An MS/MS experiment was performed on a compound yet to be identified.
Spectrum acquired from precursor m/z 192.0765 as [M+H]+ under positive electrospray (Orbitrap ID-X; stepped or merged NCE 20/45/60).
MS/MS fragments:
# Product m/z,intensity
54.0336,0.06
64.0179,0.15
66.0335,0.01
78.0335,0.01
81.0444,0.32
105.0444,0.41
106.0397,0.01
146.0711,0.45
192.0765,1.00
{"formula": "C9H9N3O2", "groups": "carboxylic acid; pyrazole; pyrimidine", "smiles": "Cc1cc(C(=O)O)n2nc(C)cc2n1"}
